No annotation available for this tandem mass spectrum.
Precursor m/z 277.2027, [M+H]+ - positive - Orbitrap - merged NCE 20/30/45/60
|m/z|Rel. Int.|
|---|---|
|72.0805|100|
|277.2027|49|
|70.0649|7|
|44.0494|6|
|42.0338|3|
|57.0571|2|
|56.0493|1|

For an [M+H]+ ion, the uncharged species has mass 277.2027 - 1.0073 = 276.1954 Da.
Formula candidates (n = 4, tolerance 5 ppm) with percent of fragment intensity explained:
C15H24N4O +1.5 ppm, 100%
C12H25FN4O2 -2.6 ppm, 100%
C15H32S2 +3.2 ppm, 0%
C13H29N2O2P -4.5 ppm, 100%
Fragment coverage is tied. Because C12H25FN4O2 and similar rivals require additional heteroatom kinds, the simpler C15H24N4O is chosen (+1.5 ppm; RDBE 6).
Annotated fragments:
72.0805 C4H10N+, loss of C11H15N3O
70.0649 C4H8N+, loss of C11H17N3O
44.0494 C2H6N+, loss of C13H19N3O
Fragments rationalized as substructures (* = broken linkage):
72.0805 *CCN(C)C
70.0649 *CCN(C)C
What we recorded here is N-{1-[2-(dimethylamino)ethyl]-1H-pyrazol-3-yl}spiro[2.4]heptane-1-carboxamide, with formula C15H24N4O and SMILES CN(C)CCn1ccc(NC(=O)C2CC23CCCC3)n1.
